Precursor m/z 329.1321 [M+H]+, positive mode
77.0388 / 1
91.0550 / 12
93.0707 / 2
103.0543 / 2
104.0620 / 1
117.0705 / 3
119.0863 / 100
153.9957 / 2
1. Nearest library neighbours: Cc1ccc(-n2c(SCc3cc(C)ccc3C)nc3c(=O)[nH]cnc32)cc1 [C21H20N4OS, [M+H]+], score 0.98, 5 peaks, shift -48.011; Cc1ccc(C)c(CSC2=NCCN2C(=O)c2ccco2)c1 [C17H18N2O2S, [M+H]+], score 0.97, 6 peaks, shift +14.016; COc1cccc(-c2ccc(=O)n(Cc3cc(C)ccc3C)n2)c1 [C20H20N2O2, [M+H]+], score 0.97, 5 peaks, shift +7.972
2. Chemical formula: C18H20N2O2S
3. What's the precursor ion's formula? C18H21N2O2S+
4. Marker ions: 91.0550 = benzyl/tropylium
5. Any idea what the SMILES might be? Cc1ccc(CN(C(=O)c2ccc(C(N)=O)s2)C2CC2)cc1C
6. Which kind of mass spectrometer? Bruker timsTOF Pro 2
7. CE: 40 eV
8. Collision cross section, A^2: 180.4
